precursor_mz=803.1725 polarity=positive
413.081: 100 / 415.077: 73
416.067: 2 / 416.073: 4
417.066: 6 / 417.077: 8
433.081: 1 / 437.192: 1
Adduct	[2M+Na]+
Formula	C20H20Cl2N2O2
Rdbe	11
Instrument	Bruker timsTOF Pro 2
Collision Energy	20 eV
Ccs	274.5
